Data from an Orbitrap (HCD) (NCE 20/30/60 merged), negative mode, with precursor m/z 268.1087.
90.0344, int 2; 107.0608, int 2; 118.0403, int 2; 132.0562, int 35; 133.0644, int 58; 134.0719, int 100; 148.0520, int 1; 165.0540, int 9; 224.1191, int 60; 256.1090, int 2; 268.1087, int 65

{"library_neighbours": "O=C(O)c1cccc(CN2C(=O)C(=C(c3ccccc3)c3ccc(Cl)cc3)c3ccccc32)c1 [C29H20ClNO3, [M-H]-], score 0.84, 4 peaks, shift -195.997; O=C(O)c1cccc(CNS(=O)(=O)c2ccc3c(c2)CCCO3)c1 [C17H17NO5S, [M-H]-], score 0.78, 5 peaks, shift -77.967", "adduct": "[M-H]-", "formula": "C15H15N3O2", "fragments": "224.1191 C14H14N3-, 134.0719 C7H8N3-, 133.0644 C7H7N3-", "smiles": "O=C(O)c1cccc(CNc2ncnc3c2CCC3)c1"}
